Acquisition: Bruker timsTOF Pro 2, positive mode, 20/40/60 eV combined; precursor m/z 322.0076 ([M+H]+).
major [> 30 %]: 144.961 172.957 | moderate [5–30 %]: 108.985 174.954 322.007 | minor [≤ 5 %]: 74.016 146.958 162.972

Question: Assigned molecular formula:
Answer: C12H13Cl2NO3S
Question: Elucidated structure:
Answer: CS(=O)(=O)C1CCN(C(=O)c2cc(Cl)cc(Cl)c2)C1
